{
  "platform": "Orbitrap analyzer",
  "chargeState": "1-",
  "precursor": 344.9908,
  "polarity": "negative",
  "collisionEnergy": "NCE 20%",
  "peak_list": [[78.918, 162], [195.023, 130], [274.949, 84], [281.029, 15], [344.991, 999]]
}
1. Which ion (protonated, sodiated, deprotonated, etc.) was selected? [M-H]-
2. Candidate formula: C12H15BrN2O3S
3. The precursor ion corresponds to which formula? C12H14BrN2O3S-
4. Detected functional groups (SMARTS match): amide; sulfonamide; benzene ring; aryl bromide
5. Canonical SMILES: CC(C)C(=O)N1CCc2cc(Br)c(S(N)(=O)=O)cc21
